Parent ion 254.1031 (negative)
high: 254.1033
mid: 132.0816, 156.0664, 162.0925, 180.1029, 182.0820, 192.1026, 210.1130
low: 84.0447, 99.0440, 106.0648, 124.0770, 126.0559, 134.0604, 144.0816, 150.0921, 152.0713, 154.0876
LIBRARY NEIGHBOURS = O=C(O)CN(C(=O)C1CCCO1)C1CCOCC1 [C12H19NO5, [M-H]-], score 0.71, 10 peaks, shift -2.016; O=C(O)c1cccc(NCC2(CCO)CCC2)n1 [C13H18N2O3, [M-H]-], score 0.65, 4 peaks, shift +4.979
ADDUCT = [M-H]-
FORMULA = C12H17NO5
PRECURSOR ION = C12H16NO5-
SMILES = O=C(O)C1CC2OCCC2N1C(=O)C1CCCO1
INSTRUMENT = Bruker timsTOF Pro 2
COLLISION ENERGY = 20/40/60 eV combined
CCS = 178.7
